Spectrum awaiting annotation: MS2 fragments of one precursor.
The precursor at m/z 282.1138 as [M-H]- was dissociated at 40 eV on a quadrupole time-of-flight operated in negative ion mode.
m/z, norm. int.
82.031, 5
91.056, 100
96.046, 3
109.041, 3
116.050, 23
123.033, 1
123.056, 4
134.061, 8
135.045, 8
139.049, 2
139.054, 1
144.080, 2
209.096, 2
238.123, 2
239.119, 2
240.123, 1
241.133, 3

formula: C17H17NO3
smiles: Cc1ccccc1C(=O)NCCc1cccc(C(=O)O)c1
